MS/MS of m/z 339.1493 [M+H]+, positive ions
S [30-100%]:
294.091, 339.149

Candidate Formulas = C15H22N4O3S (+2.3 ppm), C17H23ClN2O3 (+6.8 ppm), C18H24FO3P (-7.9 ppm), C20H22N2OS (-9.6 ppm); 53 CHNOPSFCl formulas within 10 ppm
Formula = C15H22N4O3S
Precursor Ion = C15H23N4O3S+
Smiles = CCS(=O)(=O)NC(C)c1nc(-c2ccc(CN(C)C)cc2)no1
Instrument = Bruker timsTOF Pro 2
Collision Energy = 20 eV
Ccs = 193.4
